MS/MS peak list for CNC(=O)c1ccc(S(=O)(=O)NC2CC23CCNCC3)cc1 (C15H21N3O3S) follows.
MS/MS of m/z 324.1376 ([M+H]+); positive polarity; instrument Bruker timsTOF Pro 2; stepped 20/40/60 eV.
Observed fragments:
[98.096, 102 "C6H12N+" | 109.089, 222 "C7H11N+" | 110.095, 154 "C7H12N+" | 134.062, 57 "C5H12NOS+" | 215.047, 87 "C8H11N2O3S+" | 295.110, 180 "C14H19N2O3S+" | 307.113, 113 "C15H19N2O3S+" | 324.139, 999 "C15H22N3O3S+"]
Collision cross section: 201.1
